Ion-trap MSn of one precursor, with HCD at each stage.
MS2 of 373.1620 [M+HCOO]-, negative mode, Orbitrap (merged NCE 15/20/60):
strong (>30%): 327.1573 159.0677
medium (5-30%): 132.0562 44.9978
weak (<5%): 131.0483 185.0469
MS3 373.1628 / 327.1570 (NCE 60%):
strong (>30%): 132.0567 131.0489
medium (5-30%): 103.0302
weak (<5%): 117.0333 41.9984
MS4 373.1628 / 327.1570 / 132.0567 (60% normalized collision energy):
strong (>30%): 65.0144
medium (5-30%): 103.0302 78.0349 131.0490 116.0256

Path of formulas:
C17H21N6O4-, minus CH2O2 gives C16H19N6O2-, minus C9H13N3O2 gives C7H6N3-
{"formula": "C16H20N6O2", "smiles": "C(CC1CC(=O)N(C)C1)NC(=O)Nc1cnn(-c2ccncc2)c1", "name": "3-[2-(1-methyl-5-oxopyrrolidin-3-yl)ethyl]-1-[1-(pyridin-4-yl)-1H-pyrazol-4-yl]urea"}
